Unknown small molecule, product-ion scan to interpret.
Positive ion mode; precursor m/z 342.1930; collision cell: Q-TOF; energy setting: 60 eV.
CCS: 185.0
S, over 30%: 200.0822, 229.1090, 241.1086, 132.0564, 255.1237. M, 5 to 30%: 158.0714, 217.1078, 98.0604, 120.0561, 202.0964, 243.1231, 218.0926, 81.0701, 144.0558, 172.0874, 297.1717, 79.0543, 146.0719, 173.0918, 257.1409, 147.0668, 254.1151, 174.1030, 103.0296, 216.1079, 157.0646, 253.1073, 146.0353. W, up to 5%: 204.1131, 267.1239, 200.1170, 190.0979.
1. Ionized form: [M+H]+
2. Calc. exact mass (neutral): 341.1852
3. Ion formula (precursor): C18H24N5O2+
4. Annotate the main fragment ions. 241.1086 C13H13N4O+; 229.1090 C12H13N4O+; 200.0822 C11H10N3O+
5. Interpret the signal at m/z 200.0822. C11H10N3O+
6. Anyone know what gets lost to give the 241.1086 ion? C5H11NO
7. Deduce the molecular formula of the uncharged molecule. C18H23N5O2
8. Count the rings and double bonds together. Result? 10
9. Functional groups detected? amide, aniline nitrogen, pyridine, piperidine, pyrimidine
10. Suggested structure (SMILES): CC1CCC(C(N)=O)CN1c1ccc(-c2nc(C)c(C)c(=O)[nH]2)cn1
